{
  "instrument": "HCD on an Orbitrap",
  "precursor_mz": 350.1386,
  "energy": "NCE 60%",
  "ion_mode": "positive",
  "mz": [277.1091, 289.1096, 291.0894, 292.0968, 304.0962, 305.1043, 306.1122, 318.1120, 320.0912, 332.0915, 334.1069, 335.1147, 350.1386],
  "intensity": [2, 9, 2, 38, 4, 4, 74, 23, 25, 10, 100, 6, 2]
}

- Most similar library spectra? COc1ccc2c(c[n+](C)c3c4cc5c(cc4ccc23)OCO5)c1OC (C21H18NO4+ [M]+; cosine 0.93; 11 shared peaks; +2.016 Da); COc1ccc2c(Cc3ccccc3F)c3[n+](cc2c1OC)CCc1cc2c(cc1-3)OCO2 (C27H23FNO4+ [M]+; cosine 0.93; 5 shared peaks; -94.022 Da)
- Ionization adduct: [M]+
- What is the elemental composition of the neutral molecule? C21H20NO4+
- Fragment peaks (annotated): 335.1147 C20H17NO4+, 334.1069 C20H16NO4+, 320.0912 C19H14NO4+, 318.1120 C20H16NO3+, 306.1122 C19H16NO3+, 304.0962 C19H14NO3+, 292.0968 C18H14NO3+, 289.1096 C19H15NO2+
- Can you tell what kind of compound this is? Protoberberine alkaloids and derivatives
- Please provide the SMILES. COc1ccc2c(C)c3[n+](cc2c1OC)CCc1cc2c(cc1-3)OCO2
- Compound: 13-Methylberberine
- Has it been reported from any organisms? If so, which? Corydalis solida
